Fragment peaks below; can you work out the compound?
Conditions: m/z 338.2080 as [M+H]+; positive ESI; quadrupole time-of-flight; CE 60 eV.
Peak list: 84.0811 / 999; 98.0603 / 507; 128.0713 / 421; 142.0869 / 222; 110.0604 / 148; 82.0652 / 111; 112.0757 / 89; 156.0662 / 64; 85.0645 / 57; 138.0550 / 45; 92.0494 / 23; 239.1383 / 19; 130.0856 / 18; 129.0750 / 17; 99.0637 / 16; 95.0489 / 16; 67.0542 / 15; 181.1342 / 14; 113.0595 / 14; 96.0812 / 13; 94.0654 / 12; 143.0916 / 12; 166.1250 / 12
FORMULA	C17H27N3O4
SMILES	CC1(C(=O)O)CCN(C(=O)C2CCCN(C(=O)N3CCCC3)C2)C1
